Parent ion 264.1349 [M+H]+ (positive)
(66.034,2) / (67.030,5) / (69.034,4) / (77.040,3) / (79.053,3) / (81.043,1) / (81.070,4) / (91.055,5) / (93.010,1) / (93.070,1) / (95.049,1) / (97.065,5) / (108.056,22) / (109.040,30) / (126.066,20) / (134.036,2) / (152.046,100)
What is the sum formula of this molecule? C13H17N3O3. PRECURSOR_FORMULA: C13H18N3O3+. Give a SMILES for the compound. Cc1cc(NC(=O)C2CCOC2C2CC2)nc(=O)[nH]1. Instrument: Bruker timsTOF Pro 2. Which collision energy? 40 eV. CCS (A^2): 163.9.
